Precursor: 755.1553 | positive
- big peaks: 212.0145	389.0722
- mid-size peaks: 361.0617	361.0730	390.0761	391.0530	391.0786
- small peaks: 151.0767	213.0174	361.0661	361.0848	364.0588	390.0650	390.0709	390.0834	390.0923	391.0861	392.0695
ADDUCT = [2M+Na]+
FORMULA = C15H18N4O3S2
GROUPS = amide; sulfonamide; benzene ring; piperidine
SMILES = C1CCCN(S(=O)(=O)c2ccc(NC(=O)c3snnc3C)cc2)C1
INSTRUMENT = Bruker timsTOF Pro 2
COLLISION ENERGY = 40 eV
CCS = 274.2
